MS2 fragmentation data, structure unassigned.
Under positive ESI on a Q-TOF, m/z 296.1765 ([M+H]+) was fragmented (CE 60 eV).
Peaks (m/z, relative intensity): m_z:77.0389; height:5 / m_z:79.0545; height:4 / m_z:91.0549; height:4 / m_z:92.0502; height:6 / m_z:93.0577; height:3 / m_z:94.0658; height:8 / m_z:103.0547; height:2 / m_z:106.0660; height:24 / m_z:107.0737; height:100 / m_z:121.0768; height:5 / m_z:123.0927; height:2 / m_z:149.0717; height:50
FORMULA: C18H21N3O
SMILES: c1cc(C)ncc1CNC(=O)NCC1(c2ccccc2)CC1
